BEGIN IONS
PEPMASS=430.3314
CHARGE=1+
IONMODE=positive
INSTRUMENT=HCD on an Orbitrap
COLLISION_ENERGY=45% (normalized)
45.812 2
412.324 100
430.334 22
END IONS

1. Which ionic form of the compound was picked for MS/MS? [M+H]+
2. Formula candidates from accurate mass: C25H45F2NS (+0.1 ppm), C27H43NO3 (-0.4 ppm), C22H43F4NO2 (+2.6 ppm), C24H44FNO4 (-3.1 ppm); 9 CHNOPSFCl formulas within 5 ppm
3. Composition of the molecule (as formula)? C27H43NO3
4. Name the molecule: Yubeinine
5. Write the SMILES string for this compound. CC1CCC2N(C1)CC1C3CC4C(CC(=O)C5CC(O)CCC54C)C3CCC1C2(C)O
6. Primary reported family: Liliaceae
